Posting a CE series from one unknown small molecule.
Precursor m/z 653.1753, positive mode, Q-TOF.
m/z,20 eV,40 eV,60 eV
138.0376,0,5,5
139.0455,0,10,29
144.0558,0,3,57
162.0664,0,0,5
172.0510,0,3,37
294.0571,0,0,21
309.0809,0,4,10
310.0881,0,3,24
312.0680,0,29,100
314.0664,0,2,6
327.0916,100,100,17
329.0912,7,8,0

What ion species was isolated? [2M+H]+
State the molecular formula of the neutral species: C16H14N4O2S
Write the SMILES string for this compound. CS(=O)c1ccc(NC(=O)c2cc(-n3cccn3)ccn2)cc1
